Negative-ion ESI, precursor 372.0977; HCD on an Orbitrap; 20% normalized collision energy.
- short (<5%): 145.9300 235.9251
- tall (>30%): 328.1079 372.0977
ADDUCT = [M-H]-
NEUTRAL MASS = 373.1063
CANDIDATE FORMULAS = C15H16N7O3P (-0.7 ppm), C21H15N3O4 (-3.4 ppm), C11H19ClF3N7S (-3.6 ppm); 62 CHNOPSFCl formulas within 5 ppm
FORMULA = C21H15N3O4
NAME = Deferasirox
SMILES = O=C(O)c1ccc(-n2nc(-c3ccccc3O)nc2-c2ccccc2O)cc1
